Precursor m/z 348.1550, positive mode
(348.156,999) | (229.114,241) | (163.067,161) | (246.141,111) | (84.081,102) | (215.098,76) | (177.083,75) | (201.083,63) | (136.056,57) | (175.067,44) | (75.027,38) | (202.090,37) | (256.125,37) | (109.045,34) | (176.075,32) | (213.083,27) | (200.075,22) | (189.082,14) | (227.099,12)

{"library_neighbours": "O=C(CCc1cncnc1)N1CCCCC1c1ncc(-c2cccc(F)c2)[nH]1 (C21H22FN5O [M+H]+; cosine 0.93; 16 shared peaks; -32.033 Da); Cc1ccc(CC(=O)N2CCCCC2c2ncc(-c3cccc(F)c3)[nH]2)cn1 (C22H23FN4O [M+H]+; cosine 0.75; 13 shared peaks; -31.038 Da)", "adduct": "[M+H]+", "candidate_formulas": "C13H25F3NO4P (+1.1 ppm), C18H22FN3OS (+2.8 ppm), C11H26ClN3O7 (+5.2 ppm); 60 CHNOPSFCl formulas within 10 ppm", "formula": "C18H22FN3OS", "fragments": "246.141 C14H17FN3+, 229.114 C14H14FN2+, 215.098 C13H12FN2+, 163.067 C9H8FN2+, 84.081 C5H10N+", "diagnostic_ions": "109.045 = fluorobenzyl; 84.081 = tetrahydropyridinium (piperidine type)", "smiles": "C1(c2ncc(-c3cccc(F)c3)[nH]2)CCCCN1C(=O)C(C)SC", "instrument": "Bruker timsTOF Pro 2", "collision_energy": "stepped 20/40/60 eV", "ccs": "182.3"}
